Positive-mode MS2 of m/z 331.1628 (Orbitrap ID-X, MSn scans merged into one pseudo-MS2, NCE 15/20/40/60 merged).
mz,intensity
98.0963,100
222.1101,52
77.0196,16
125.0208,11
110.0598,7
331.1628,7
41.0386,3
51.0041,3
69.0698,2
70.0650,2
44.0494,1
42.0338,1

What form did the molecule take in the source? [M+H]+. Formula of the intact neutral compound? C16H21F3N2O2. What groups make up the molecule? amide, pyridine, piperidine, trifluoromethyl. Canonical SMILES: Cc1cccnc1OCC1CCN(C(=O)CCC(F)(F)F)CC1.
